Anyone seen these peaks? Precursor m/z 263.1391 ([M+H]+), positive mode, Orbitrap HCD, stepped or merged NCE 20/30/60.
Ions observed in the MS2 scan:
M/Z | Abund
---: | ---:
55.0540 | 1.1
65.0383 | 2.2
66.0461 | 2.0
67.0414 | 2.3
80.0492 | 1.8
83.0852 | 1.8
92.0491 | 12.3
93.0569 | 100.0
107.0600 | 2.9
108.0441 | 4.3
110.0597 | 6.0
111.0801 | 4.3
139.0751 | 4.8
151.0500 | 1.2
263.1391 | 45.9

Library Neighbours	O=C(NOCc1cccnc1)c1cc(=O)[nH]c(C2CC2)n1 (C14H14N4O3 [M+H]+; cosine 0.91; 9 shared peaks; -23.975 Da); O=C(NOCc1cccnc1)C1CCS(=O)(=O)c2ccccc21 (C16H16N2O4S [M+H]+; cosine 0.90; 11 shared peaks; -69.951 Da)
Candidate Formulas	C14H18N2O3 (+0.3 ppm), C12H20F2N2S (+1.1 ppm), C7H18N8OS (-2.3 ppm), C9H19ClN6O (+3.6 ppm); 6 CHNOPSFCl formulas within 5 ppm
Formula	C14H18N2O3
Precursor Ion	C14H19N2O3+
Fragments	139.0751 C8H11O2+; 111.0801 C7H11O+; 110.0597 C6H8NO+; 108.0441 C6H6NO+; 93.0569 C6H7N+; 92.0491 C6H6N+
Groups	amide, pyridine
Smiles	O=C(NOCc1cccnc1)C12CCCC1OCC2
